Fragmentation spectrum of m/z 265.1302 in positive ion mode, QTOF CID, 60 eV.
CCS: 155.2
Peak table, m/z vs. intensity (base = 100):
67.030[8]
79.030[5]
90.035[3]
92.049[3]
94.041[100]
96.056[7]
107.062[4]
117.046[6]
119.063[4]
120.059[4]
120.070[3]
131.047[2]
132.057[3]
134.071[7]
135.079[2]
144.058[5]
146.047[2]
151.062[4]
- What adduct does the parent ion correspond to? [M+H]+
- Neutral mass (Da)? 264.1222
- Annotate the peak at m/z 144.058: C8H6N3+
- From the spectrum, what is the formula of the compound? C12H16N4O3
- SMILES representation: C(=O)(O)C(C)CN(C(=O)c1nccnc1N)C1CC1
